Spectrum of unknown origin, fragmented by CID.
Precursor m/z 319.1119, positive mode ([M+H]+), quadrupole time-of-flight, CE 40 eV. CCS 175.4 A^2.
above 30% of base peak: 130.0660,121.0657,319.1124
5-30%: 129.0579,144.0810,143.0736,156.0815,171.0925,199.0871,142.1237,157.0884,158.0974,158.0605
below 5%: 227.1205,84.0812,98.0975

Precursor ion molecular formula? C16H19N2O3S+. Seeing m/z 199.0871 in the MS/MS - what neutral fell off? C4H8O2S. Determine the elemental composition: C16H18N2O3S. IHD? 9. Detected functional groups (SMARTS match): amide, benzene ring, pyridine. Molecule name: 2,3-dimethyl-4-(quinoline-4-carbonyl)-1lambda6-thiomorpholine-1,1-dione. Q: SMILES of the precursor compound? CC1C(C)S(=O)(=O)CCN1C(=O)c1ccnc2ccccc12.
